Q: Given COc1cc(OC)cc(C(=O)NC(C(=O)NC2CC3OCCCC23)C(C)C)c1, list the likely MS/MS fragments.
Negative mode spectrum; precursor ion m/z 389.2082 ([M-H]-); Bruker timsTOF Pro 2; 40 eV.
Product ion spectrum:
| m/z | rel. int. | ion |
|---|---|---|
| 96.084 | 9 |  |
| 122.037 | 7 | C7H6O2- |
| 137.060 | 43 | C8H9O2- |
| 161.047 | 18 |  |
| 176.035 | 8 |  |
| 176.071 | 18 | C10H10NO2- |
| 180.067 | 8 | C9H10NO3- |
| 181.097 | 7 | C9H13N2O2- |
| 191.057 | 10 | C10H9NO3- |
| 206.082 | 20 | C11H12NO3- |
| 208.086 | 10 | C10H12N2O3- |
| 218.118 | 15 | C13H16NO2- |
| 251.140 | 16 | C13H19N2O3- |
| 262.109 | 100 | C14H16NO4- |
| 305.149 | 18 | C16H21N2O4- |
| 389.208 | 41 | C21H29N2O5- |
